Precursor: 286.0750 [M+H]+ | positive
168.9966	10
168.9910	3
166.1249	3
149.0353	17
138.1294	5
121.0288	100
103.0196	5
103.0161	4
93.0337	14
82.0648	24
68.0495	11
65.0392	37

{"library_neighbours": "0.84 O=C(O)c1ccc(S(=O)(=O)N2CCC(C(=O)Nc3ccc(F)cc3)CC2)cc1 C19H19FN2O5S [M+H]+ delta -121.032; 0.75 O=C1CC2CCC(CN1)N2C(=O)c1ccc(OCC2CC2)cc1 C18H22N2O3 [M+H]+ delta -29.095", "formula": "C12H15NO5S", "smiles": "C1N(S(=O)(=O)c2ccc(C(=O)O)cc2)CC1(O)CC", "instrument": "Bruker timsTOF Pro 2", "collision_energy": "40 eV", "ccs": "162.9"}
